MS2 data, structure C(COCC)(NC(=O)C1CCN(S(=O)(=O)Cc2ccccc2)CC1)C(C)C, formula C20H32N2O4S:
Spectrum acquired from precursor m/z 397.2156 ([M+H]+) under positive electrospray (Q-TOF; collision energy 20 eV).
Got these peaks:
91.0545; 47 | 112.0218; 12 | 132.1390; 5 | 197.1647; 6 | 202.1229; 14
227.1222; 4 | 238.1676; 15 | 241.1914; 23 | 271.1481; 100 | 273.1462; 7
289.1579; 13 | 333.2543; 73 | 351.1742; 48 | 353.1738; 5 | 397.2161; 87
